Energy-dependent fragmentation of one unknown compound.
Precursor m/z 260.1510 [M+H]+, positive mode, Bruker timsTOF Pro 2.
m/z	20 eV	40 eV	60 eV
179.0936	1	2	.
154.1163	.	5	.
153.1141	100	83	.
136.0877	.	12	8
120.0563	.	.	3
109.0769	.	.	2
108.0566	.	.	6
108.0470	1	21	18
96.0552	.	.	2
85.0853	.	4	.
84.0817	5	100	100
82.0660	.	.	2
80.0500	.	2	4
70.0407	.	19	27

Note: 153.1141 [C7H13N4+] is the top peak at low CE, replaced by 84.0817 [C5H10N+] once the energy is high.
Product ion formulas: 153.1141 C7H13N4+; 136.0877 C7H10N3+; 84.0817 C5H10N+; 70.0407 C2H4N3+
Q: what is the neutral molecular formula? C13H17N5O
SMILES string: Cc1cc[nH]c1C(=O)N1CCCCC1c1nc[nH]n1
